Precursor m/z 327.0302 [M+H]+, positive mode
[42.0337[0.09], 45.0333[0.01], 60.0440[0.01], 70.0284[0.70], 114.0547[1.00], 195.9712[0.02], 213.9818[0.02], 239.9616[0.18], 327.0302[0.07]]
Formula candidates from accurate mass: C14H12Cl2N2O3 (+1.3 ppm), C12H11ClN4O3S (-3.4 ppm), C8H13Cl2N6O2P (+4.5 ppm); 58 CHNOPSFCl formulas within 5 ppm. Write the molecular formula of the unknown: C14H12Cl2N2O3. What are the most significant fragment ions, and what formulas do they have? 239.9616 C10H4Cl2NO2+, 114.0547 C5H8NO2+, 70.0284 C3H4NO+, 42.0337 C2H4N+. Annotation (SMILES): O(C(=O)N1CCOCC1)c1c(Cl)cc(Cl)c2cccnc12. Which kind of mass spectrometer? Orbitrap ID-X. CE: NCE 20/30/60 merged.
